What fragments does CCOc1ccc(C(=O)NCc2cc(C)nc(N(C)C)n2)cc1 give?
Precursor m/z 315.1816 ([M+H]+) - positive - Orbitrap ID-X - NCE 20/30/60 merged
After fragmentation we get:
149.0593/100 (C9H9O2+), 121.0282/82 (C7H5O2+), 315.1815/74 (C17H23N4O2+), 57.0695/9, 166.1213/7 (C8H14N4+), 298.1546/6 (C17H20N3O2+), 141.1018/5, 111.0438/3, 297.1712/3 (C17H21N4O+), 65.0383/3 (C5H5+), 123.0436/2 (C7H7O2+)
